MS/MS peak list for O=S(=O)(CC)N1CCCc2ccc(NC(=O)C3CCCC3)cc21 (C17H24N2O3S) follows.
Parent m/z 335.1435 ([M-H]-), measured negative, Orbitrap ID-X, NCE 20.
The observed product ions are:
s (over 30%)	335.144
m (5 to 30%)	242.143
w (up to 5%)	243.151
